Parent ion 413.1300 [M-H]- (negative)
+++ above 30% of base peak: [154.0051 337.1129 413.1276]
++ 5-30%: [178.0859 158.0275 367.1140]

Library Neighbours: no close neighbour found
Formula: C19H27ClN2O4S
Fragments: 337.1129 C17H22ClN2OS-, 178.0859 C10H12NO2-, 158.0275 C6H8NO2S-
Groups: ester; amide; methoxy; thioether; benzene ring; aryl chloride
Smiles: C(=O)(OC)C(CCSC)NC(=O)C(CC(C)C)NC(=O)c1ccc(Cl)cc1
Instrument: Orbitrap ID-X
Collision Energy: 20% (normalized)
